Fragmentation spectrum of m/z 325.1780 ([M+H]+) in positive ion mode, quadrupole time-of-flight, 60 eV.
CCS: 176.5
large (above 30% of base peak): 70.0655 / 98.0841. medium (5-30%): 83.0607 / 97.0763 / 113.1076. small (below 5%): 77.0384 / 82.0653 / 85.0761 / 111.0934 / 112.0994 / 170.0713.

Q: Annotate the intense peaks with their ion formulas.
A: 170.0713 C10H8N3+, 113.1076 C6H13N2+, 98.0841 C5H10N2+, 97.0763 C5H9N2+, 83.0607 C4H7N2+, 82.0653 C5H8N+, 70.0655 C4H8N+
Q: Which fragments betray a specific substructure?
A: 77.0384 = phenyl
Q: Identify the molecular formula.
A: C17H20N6O
Q: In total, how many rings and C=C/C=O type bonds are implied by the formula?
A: 11
Q: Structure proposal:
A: CN1CCN(CC(=O)Nc2c(C#N)cnn2-c2ccccc2)CC1
